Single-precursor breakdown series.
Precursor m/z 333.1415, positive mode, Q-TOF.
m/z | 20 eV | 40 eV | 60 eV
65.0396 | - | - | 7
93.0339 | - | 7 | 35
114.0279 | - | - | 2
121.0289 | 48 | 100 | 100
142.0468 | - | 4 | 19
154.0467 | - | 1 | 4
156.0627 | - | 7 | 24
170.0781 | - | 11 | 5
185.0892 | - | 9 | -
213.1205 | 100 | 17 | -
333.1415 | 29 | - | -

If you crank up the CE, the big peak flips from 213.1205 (C11H15F2N2+) to 121.0289 (C7H5O2+).
- What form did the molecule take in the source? [M+H]+
- Major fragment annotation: 213.1205 C11H15F2N2+; 170.0781 C9H10F2N+; 156.0627 C8H8F2N+; 142.0468 C7H6F2N+; 121.0289 C7H5O2+; 93.0339 C6H5O+
- What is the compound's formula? C18H18F2N2O2
- Structure, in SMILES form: c1(F)cc(N2CCCN(C(=O)c3ccccc3O)CC2)ccc1F
